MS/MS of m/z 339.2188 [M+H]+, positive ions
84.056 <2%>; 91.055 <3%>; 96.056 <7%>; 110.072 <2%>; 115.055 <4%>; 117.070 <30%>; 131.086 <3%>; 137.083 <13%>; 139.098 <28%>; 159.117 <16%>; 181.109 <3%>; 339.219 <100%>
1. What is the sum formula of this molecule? C20H26N4O
2. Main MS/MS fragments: 159.117 C12H15+; 139.098 C6H11N4+; 137.083 C6H9N4+; 117.070 C9H9+; 96.056 C4H6N3+
3. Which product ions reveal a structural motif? 91.055 = benzyl/tropylium
4. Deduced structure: Cc1nnc2n1CCN(C(=O)CC1CCC(C)(C)c3ccccc31)C2
5. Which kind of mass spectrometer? Bruker timsTOF Pro 2
6. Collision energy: 20/40/60 eV combined
